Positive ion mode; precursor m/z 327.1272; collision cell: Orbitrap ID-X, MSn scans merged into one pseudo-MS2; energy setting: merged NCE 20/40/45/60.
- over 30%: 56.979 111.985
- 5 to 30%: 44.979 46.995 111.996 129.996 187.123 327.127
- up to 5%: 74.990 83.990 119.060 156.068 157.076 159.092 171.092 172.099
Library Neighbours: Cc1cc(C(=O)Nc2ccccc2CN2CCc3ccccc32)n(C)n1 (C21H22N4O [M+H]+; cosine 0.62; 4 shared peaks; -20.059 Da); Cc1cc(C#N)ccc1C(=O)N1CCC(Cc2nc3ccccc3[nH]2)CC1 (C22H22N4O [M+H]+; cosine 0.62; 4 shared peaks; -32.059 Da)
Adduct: [M+H]+
Formula: C17H18N4OS
Rdbe: 11
Smiles: CC(C)c1nc2ccccc2n1C1CN(C(=O)c2cscn2)C1
